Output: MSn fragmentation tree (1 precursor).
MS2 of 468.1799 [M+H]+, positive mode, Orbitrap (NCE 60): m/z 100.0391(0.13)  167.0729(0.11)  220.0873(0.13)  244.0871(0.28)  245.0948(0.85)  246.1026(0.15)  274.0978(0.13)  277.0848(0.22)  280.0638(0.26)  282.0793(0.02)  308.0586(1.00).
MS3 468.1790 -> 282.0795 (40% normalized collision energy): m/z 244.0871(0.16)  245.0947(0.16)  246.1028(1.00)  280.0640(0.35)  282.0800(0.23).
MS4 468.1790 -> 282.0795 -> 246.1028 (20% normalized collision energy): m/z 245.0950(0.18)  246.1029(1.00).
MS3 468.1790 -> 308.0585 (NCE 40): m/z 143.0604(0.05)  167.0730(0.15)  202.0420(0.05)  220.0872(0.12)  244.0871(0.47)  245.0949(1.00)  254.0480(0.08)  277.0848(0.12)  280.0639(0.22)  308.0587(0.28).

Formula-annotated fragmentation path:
C24H27ClN5O3+ -(C8H14N2O3)-> C16H13ClN3+ -(ClH)-> C16H12N3+
C24H27ClN5O3+ -(C7H16N2O2)-> C17H11ClN3O+
{"formula": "C24H26ClN5O3", "name": "Citarinostat", "smiles": "O=C(CCCCCCNC(=O)c1cnc(N(c2ccccc2)c2ccccc2Cl)nc1)NO"}
